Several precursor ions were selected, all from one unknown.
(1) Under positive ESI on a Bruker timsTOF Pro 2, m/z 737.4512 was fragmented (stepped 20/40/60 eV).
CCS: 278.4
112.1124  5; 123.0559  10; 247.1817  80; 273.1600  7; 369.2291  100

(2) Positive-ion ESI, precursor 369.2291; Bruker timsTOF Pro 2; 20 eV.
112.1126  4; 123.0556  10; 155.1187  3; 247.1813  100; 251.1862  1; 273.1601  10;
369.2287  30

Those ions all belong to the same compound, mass 368.2220 from 737.4512 as [2M+H]+; 368.2218 from 369.2291 as [M+H]+.
Formula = C21H28N4O2
Fragments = from the [M+H]+ precursor, 273.1601 C16H21N2O2+; 247.1813 C15H23N2O+; 123.0556 C6H7N2O+; 112.1126 C7H14N+
Smiles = CCc1[nH]ncc1C(=O)N1CC(C)C(CCNC(=O)Cc2ccccc2)C1
